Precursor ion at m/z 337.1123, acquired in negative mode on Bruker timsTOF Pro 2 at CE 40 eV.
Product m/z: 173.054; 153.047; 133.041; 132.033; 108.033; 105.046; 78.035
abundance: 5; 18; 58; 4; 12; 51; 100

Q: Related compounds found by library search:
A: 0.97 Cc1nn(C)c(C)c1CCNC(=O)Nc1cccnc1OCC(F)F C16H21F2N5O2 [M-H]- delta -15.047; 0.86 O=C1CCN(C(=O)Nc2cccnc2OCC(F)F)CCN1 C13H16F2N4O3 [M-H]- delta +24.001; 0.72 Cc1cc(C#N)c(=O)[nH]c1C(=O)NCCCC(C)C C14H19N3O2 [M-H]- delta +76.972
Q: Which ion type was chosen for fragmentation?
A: [M-H]-
Q: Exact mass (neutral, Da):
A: 338.1190
Q: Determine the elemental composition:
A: C15H16F2N4O3
Q: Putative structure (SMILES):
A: Cc1noc(C2CC2)c1NC(=O)Nc1cccnc1OCC(F)F
